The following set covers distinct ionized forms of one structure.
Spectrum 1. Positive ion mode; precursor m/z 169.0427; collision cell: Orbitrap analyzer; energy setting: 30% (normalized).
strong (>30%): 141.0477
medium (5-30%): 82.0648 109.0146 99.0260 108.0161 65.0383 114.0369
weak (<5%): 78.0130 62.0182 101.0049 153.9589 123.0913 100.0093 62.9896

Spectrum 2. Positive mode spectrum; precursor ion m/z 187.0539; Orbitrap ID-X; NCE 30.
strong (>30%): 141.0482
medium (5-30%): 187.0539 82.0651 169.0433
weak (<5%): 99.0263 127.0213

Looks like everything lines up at 186.0460 from 169.0427 as [M+H-H2O]+; 186.0466 from 187.0539 as [M+H]+ neutral.
{"formula": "C7H10N2O2S", "fragments": "from the [M+H-H2O]+ precursor, 141.0477 C6H9N2S+, 114.0369 C5H8NS+", "smiles": "CC(C)c1sc(N)nc1C(=O)O", "name": "2-amino-5-isopropylthiazole-4-carboxylic acid"}
